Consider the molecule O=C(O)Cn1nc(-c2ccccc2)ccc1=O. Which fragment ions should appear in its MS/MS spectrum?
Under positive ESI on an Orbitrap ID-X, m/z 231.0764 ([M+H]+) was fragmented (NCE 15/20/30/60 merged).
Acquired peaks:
(80.0127, 0.03) / (95.0488, 0.08) / (103.0539, 0.04) / (106.0648, 0.05) / (115.0541, 0.04) / (128.0494, 0.03) / (128.0617, 0.11) / (129.0570, 0.06) / (130.0648, 0.20) / (140.0492, 0.06) / (155.0601, 0.03) / (157.0641, 0.03) / (157.0758, 0.13) / (185.0706, 1.00) / (213.0655, 0.18) / (231.0761, 0.14)
